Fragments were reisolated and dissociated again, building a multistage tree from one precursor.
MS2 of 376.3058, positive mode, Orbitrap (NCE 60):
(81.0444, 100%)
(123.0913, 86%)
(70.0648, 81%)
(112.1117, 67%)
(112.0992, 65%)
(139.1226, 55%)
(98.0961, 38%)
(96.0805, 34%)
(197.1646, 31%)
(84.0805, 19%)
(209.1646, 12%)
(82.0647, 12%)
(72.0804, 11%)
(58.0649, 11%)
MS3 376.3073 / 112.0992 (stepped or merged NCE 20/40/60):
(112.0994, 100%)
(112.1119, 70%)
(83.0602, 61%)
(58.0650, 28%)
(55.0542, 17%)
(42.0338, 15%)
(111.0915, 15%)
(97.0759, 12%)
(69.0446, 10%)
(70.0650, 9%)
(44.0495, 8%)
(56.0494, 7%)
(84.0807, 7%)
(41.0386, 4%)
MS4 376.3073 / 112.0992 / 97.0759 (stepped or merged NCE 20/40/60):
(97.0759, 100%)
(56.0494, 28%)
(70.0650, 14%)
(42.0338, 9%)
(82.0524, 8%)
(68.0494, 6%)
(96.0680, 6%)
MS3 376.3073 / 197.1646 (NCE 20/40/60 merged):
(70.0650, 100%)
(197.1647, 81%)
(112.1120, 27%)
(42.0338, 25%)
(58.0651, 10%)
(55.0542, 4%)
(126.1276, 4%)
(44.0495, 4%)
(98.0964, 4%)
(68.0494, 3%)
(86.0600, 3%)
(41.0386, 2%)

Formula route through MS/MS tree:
C21H38N5O+, minus C15H26N3O gives C6H12N2+, minus CH3 gives C5H9N2+
C21H38N5O+, minus C10H17N3 gives C11H21N2O+
1. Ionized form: [M+H]+
2. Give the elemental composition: C21H37N5O
3. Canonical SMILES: C1CCN(Cc2nccn2C(C)C)CCN1C(C)C(=O)N1CCCCCC1
